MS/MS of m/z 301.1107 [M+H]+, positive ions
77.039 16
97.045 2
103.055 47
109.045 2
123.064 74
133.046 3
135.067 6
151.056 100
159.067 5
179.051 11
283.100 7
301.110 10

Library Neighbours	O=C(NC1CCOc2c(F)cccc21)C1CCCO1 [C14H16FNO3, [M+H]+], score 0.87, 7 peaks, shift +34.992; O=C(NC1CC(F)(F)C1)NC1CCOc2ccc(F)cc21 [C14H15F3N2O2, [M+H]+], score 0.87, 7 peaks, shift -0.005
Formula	C15H13FN4O2
Precursor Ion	C15H14FN4O2+
Diagnostic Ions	109.045 = fluorobenzyl
Smiles	Cc1n[nH]c(NC(=O)C2COc3ccc(F)cc3C2)c1C#N
Instrument	Bruker timsTOF Pro 2
Collision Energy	20/40/60 eV combined
